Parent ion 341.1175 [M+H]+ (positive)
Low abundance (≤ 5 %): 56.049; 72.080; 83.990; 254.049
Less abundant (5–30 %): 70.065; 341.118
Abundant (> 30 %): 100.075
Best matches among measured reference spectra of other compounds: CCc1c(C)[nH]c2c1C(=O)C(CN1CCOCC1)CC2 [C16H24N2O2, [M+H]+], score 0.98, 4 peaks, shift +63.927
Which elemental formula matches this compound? C16H16N6OS
Best-matching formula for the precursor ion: C16H17N6OS+
Give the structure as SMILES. c1ccc2c(-c3nn4c(CN5CCOCC5)nnc4s3)c[nH]c2c1
Instrument: Orbitrap ID-X
Collision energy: merged NCE 20/30/60
